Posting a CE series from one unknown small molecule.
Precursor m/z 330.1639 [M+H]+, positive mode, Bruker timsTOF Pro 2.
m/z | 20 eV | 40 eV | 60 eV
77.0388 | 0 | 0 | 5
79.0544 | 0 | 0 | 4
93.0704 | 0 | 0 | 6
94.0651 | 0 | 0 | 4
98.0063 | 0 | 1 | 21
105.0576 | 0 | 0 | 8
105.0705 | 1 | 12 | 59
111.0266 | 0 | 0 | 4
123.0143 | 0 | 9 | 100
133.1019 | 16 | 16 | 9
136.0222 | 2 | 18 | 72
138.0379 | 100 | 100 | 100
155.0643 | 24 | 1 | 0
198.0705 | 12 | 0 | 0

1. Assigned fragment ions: 198.0705 C8H12N3OS+; 155.0643 C7H11N2S+; 138.0379 C7H8NS+; 136.0222 C7H6NS+; 133.1019 C10H13+; 123.0143 C6H5NS+; 98.0063 C4H4NS+
2. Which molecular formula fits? C18H23N3OS
3. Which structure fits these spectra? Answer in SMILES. Cc1cccc(C(C)(C)NC(=O)NC(c2nccs2)C2CC2)c1
